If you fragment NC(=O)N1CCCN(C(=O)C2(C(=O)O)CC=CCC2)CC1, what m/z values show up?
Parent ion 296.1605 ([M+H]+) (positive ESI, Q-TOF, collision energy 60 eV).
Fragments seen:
{"m_z": [70.030, 73.076, 77.039, 79.054, 84.081, 85.076, 98.083, 99.056, 99.091, 101.107, 107.049, 127.087],
 "abundance": [7, 7, 100, 99, 19, 6, 6, 83, 9, 42, 24, 9],
 "annotation": ["C3H4NO+", "C3H9N2+", "C6H5+", "C6H7+", "C5H10N+", "C4H9N2+", "C5H10N2+", "C4H7N2O+", "C5H11N2+", "C5H13N2+", "C7H7O+", "C6H11N2O+"]}
